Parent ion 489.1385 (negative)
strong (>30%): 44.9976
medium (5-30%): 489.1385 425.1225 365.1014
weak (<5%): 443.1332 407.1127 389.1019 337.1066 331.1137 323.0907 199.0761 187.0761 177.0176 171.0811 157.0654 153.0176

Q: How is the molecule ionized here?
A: [M+HCOO]-
Q: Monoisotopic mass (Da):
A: 444.1407
Q: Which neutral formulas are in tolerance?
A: C11H26FN10O2PS2 (-0.1 ppm), C24H25FO5S (-0.8 ppm), C15H28N2O11S (-2.4 ppm); 136 CHNOPSFCl formulas within 5 ppm
Q: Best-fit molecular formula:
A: C24H25FO5S
Q: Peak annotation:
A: 443.1332 C24H24FO5S-; 425.1225 C24H22FO4S-; 365.1014 C22H18FO2S-
Q: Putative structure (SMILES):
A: Cc1ccc(C2OC(CO)C(O)C(O)C2O)cc1Cc1ccc(-c2ccc(F)cc2)s1
Q: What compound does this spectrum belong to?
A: Canagliflozin
Q: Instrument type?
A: Orbitrap ID-X, MSn scans merged into one pseudo-MS2
Q: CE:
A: merged NCE 15/20/40/60
